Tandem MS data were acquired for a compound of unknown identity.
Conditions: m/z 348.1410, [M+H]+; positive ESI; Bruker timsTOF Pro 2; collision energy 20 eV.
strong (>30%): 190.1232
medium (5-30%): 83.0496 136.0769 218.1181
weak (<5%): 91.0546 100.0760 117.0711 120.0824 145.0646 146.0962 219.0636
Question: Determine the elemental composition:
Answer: C19H19F2NO3
Question: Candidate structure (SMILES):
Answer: O=C(NC1CCOCC1)C(Oc1ccc(F)c(F)c1)c1ccccc1
